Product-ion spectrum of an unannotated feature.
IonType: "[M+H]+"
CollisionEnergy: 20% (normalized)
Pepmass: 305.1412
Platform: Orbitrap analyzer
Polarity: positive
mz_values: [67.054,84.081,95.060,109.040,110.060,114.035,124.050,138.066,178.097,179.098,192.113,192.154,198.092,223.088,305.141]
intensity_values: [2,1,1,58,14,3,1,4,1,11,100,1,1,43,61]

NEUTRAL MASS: 304.1336
PRECURSOR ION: C15H18FN4O2+
FORMULA: C15H17FN4O2
RDBE: 9
SMILES: Cn1nccc1C(=O)N1CCC(COc2ccc(F)cn2)C1
